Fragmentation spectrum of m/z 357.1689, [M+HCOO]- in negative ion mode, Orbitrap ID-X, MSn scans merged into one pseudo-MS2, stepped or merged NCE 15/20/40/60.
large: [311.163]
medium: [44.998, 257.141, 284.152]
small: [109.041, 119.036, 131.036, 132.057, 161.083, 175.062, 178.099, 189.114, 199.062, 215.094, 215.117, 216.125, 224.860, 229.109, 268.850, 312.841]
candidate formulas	C14H29ClO5 (+1.1 ppm), C15H24F4O2 (-1.7 ppm), C16H20N6O (+2.7 ppm), C12H25FN2O6 (+3.3 ppm); 14 CHNOPSFCl formulas within 5 ppm
formula	C16H20N6O
precursor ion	C17H21N6O3-
fragments	311.163 C16H19N6O-, 284.152 C15H18N5O-, 216.125 C11H14N5-, 199.062 C10H7N4O-
rdbe	10
groups	amide, piperidine, pyrazole, pyrimidine
smiles	O=C(Nc1cnn(-c2ncncc2N2CCCCC2)c1)C1CC1
name	N-{1-[5-(PIPERIDIN-1-YL)PYRIMIDIN-4-YL]-1H-PYRAZOL-4-YL}CYCLOPROPANECARBOXAMIDE
